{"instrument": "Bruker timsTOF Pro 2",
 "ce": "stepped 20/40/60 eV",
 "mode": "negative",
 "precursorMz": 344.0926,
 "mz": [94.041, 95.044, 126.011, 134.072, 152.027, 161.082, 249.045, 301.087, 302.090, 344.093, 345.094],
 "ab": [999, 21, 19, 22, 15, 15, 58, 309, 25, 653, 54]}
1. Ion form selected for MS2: [M-H]-
2. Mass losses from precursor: CHNO (isocyanic acid) to 301.087
3. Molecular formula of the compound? C16H16ClN5O2
4. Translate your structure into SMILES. O=C(Nc1ccncn1)NC1CCCN(c2ccccc2Cl)C1=O
